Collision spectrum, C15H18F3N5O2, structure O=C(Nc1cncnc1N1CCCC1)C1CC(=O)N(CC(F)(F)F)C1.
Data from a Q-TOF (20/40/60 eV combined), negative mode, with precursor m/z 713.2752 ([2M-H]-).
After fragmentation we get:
356.134   1.00
245.104   0.14
336.127   0.07
CCS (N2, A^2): 247.1
